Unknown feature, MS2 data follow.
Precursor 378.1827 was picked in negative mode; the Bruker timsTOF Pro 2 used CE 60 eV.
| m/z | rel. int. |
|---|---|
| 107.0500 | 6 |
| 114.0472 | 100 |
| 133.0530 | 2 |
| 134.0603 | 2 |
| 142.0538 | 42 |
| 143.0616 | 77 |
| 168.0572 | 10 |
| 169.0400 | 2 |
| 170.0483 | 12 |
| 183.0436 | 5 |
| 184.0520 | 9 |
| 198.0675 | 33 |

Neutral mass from [M-H]-: 378.1827 + 1.0073 = 379.1900 Da.
For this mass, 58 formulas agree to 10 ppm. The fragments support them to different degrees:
C22H25N3O3 +1.0 ppm, 100%
C19H26FN3O4 -2.0 ppm, 100%
C17H26ClN7O +3.3 ppm, 100%
Candidate C22H25N3O3 preferred (+1.0 ppm, RDBE 12); candidates such as C19H26FN3O4 achieve the same coverage only with more heteroatom kinds.
What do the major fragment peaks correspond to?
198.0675 C11H8N3O-, loss of C11H16O2
170.0483 C10H6N2O-, loss of C12H18NO2
143.0616 C9H7N2-, loss of C13H17NO3
142.0538 C9H6N2-, loss of C13H18NO3
114.0472 C9H6-, loss of C13H18N3O3
Substructure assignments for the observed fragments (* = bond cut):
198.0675 *CNC(=O)c1c[nH]nc1-c1ccccc1
170.0483 *C(=O)c1c[nH]nc1-c1ccccc1
143.0616 *c1c[nH]nc1-c1ccccc1
142.0538 *c1c[nH]nc1-c1ccccc1
Output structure COc1ccccc1C(CNC(=O)c1c[nH]nc1-c1ccccc1)OC(C)C, formula C22H25N3O3.
